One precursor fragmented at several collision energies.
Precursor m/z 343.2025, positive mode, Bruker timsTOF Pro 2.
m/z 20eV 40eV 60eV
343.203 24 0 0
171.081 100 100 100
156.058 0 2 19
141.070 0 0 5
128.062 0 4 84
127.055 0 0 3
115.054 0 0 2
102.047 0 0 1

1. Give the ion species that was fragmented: [M+H]+
2. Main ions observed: 171.081 C12H11O+, 156.058 C11H8O+, 128.062 C10H8+
3. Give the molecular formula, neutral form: C20H26N2O3
4. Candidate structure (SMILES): CNC(=O)CC1(O)CCCN(Cc2ccc3cc(OC)ccc3c2)C1
